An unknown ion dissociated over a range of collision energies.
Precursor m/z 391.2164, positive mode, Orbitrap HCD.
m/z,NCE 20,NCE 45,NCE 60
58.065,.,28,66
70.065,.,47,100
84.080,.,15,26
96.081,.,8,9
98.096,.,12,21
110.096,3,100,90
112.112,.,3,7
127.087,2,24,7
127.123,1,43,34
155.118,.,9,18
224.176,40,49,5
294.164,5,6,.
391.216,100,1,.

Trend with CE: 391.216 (C20H31N4O2S+) dominant early, 70.065 (C4H8N+) dominant late.
Ion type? [M+H]+
List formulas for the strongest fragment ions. 224.176 C12H22N3O+, 155.118 C8H15N2O+, 127.123 C7H15N2+, 127.087 C6H11N2O+, 110.096 C7H12N+, 98.096 C6H12N+, 84.080 C5H10N+, 70.065 C4H8N+
Which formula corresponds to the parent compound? C20H30N4O2S
Resolved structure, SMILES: O=C(NCC1CCCN(CC(=O)N2CCc3sccc3C2)C1)C1CCCN1
